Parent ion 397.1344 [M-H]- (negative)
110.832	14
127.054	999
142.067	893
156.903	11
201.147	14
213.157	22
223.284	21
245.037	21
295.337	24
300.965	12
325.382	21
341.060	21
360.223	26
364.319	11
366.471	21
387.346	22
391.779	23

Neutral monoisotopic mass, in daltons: 398.1413. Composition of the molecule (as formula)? C20H22N4O3S. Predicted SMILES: COC1CC(c2nc(C3CC3)n[nH]2)N(S(=O)(=O)c2cccc3ccccc23)C1. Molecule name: 3-cyclopropyl-5-[(2S,4R)-4-methoxy-1-(naphthalene-1-sulfonyl)pyrrolidin-2-yl]-1H-1,2,4-triazole. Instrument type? Bruker timsTOF Pro 2. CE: 60 eV. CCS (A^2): 195.5.
